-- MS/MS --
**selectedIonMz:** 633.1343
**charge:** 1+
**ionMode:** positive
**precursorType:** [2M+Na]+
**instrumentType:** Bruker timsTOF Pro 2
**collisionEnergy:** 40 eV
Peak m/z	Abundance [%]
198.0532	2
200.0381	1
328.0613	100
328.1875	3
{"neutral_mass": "305.0722", "formula": "C15H15NO4S", "rdbe": "9", "groups": "carboxylic acid; amide; thioether; benzene ring; furan", "smiles": "c1(C(=O)NC2(C(=O)O)CCSC2)oc2ccccc2c1C"}
